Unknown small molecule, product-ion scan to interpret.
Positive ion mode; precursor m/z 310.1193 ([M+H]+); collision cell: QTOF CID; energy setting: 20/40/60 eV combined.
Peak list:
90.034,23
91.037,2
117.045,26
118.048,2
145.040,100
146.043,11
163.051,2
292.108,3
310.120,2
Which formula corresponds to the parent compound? C17H15N3O3. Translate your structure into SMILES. O=C(O)CCc1ccc(NC(=O)c2cccc3cn[nH]c23)cc1.
